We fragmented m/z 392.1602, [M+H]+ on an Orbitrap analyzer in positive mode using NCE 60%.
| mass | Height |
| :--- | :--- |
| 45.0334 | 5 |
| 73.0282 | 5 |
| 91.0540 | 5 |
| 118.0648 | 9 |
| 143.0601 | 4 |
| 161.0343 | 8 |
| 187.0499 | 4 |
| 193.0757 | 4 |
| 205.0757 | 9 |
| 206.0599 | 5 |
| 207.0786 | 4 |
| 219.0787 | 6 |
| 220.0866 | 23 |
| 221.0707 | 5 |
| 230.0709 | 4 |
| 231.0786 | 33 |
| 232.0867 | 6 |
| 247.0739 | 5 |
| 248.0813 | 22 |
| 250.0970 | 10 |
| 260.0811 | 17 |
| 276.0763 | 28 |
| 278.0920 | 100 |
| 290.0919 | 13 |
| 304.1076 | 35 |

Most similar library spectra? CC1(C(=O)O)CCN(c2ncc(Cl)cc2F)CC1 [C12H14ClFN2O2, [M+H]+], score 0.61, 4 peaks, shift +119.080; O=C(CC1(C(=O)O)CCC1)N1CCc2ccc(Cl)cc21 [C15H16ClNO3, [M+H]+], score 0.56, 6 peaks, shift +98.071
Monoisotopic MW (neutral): 391.1532
What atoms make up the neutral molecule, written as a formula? C22H21N3O4
Fragment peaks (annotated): 118.0648 C8H8N+
Chemical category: Diazanaphthalenes / Benzodiazines
What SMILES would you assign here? C#Cc1cccc(Nc2ncnc3cc4c(cc23)OCCOCCOCCO4)c1
Identify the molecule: Icotinib
